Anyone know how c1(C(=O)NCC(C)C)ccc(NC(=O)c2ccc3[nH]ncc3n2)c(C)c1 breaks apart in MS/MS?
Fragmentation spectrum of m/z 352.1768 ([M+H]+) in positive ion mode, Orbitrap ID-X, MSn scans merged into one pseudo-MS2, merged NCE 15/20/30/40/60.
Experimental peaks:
* 57.0697/56 C4H9+
* 79.0541/54
* 95.0490/55
* 106.0650/40 C7H8N+
* 108.0442/22
* 118.0398/89 C6H4N3+
* 118.0524/32 C7H6N2+
* 133.0759/304 C8H9N2+
* 134.0599/109 C8H8NO+
* 135.0439/78
* 136.0504/999
* 164.0454/118
* 189.1385/209 C12H17N2+
* 253.1081/51 C14H13N4O+
* 279.0877/66 C15H11N4O2+
* 352.1761/658 C19H22N5O2+
